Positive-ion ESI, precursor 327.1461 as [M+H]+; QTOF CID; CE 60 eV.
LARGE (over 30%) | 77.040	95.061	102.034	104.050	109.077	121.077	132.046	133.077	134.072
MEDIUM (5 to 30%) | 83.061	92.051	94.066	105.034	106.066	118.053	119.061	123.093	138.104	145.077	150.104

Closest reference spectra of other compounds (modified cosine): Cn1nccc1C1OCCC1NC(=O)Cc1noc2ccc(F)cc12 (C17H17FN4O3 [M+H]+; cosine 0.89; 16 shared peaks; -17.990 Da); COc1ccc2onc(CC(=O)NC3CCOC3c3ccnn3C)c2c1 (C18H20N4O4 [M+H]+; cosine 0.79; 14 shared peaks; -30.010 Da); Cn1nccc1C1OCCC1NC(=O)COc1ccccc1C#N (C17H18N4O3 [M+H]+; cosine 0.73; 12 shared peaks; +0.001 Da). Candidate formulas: C12H21F3N4OS (0.0 ppm), C16H23ClN2O3 (-2.7 ppm), C17H18N4O3 (+2.9 ppm), C13H22F3N2O2P (+5.3 ppm), C14H19F5N2O (-9.0 ppm); 44 CHNOPSFCl formulas within 10 ppm. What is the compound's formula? C17H18N4O3. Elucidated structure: Cn1nccc1C1OCCC1NC(=O)Cc1noc2ccccc12.
